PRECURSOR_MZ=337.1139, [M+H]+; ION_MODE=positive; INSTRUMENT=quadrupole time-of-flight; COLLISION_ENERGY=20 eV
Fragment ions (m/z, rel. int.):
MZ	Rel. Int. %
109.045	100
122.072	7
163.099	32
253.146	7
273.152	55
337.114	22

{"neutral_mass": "336.1056", "precursor_ion": "C15H18FN4O2S+", "fragments": "122.072 C6H8N3+; 109.045 C7H6F+", "diagnostic_ions": "109.045 = fluorobenzyl", "formula": "C15H17FN4O2S", "rdbe": "9", "groups": "sulfonamide, benzene ring, piperazine, pyrimidine, aryl fluoride", "smiles": "O=S(=O)(Cc1ccc(F)cc1)N1CCN(c2ncccn2)CC1"}
